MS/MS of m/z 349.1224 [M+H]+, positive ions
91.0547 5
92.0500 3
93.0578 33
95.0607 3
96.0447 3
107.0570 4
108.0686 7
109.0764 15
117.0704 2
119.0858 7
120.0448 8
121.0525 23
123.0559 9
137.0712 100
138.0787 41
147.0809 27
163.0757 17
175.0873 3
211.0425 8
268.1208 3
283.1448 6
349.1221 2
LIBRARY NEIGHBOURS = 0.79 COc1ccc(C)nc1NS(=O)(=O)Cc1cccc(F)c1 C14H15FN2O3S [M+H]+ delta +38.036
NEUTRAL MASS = 348.1144
FORMULA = C17H20N2O4S
SMILES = COc1ccc(C)nc1NS(=O)(=O)c1ccc2c(c1)CC(C)(C)O2
INSTRUMENT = Bruker timsTOF Pro 2
COLLISION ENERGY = 40 eV
CCS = 185.8
